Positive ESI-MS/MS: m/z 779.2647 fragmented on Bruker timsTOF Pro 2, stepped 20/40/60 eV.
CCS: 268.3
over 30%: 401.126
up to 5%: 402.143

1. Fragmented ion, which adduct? [2M+Na]+
2. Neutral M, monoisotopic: 378.1362
3. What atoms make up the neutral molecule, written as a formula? C17H22N4O4S
4. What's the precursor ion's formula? C34H44N8NaO8S2+
